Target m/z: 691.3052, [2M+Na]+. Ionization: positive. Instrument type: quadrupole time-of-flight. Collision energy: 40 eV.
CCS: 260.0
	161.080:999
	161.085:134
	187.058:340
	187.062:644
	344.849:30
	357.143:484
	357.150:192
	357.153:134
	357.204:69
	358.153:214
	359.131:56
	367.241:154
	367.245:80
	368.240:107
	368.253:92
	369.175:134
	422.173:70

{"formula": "C15H22N6OS", "name": "3-(5-ethyl-4-propyl-1,3-thiazol-2-yl)-1-({5H,6H,7H-pyrrolo[2,1-c][1,2,4]triazol-3-yl}methyl)urea", "smiles": "CCCc1nc(NC(=O)NCc2nnc3n2CCC3)sc1CC"}
